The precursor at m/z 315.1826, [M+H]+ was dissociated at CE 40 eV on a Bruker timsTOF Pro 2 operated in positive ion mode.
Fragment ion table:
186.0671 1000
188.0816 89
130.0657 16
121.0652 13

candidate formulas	C17H22N4O2 (+3.3 ppm), C11H24F2N4O4 (-3.9 ppm), C12H23ClN8 (+6.1 ppm), C16H26O6 (+7.6 ppm); 27 CHNOPSFCl formulas within 10 ppm
formula	C17H22N4O2
fragments	188.0816 C10H10N3O+; 186.0671 C10H8N3O+
smiles	c1c(C(=O)N2CCC(OCC)CC2)c(-c2cccnc2)nn1C
name	3-[4-(4-ethoxypiperidine-1-carbonyl)-1-methyl-1H-pyrazol-3-yl]pyridine
